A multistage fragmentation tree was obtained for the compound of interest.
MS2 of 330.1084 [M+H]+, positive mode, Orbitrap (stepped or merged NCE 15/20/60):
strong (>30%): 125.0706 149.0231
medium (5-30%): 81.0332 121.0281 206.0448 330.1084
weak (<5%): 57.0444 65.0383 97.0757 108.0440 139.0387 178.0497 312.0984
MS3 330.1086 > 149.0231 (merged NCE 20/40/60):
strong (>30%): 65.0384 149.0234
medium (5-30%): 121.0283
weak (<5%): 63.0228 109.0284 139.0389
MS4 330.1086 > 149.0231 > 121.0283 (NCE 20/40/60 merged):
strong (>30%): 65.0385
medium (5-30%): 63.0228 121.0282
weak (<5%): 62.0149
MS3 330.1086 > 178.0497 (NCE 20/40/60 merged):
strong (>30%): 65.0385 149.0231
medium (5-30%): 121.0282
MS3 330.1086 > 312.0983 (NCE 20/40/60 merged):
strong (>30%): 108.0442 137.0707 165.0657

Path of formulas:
C16H16N3O5+ -(C8H11N3O2)-> C8H5O3+ -(CO)-> C7H5O2+
C16H16N3O5+ -(C7H8N2O2)-> C9H8NO3+
C16H16N3O5+ -(H2O)-> C16H14N3O4+
Q: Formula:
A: C16H15N3O5
Q: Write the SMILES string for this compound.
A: CC(=NNC(=O)CNC(=O)c1ccc2c(c1)OCO2)c1ccco1
